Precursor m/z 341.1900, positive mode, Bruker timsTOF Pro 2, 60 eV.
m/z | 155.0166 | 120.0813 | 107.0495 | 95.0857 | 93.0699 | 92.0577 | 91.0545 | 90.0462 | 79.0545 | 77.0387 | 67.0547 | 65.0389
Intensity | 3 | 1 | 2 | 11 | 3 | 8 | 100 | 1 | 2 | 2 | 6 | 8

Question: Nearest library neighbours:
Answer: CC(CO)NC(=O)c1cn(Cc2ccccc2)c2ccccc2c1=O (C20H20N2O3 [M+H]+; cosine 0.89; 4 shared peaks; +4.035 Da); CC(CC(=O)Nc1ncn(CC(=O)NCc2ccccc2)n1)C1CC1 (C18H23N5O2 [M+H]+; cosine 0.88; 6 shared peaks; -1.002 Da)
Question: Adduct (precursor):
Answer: [M+H]+
Question: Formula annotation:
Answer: C17H28N2O3S
Question: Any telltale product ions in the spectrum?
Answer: 91.0545 = benzyl/tropylium, 77.0387 = phenyl
Question: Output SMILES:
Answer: CN(Cc1cccc(S(=O)(=O)N(C)C)c1)C1(CO)CCCCC1
Question: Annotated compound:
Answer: 3-({[1-(hydroxymethyl)cyclohexyl](methyl)amino}methyl)-N,N-dimethylbenzene-1-sulfonamide
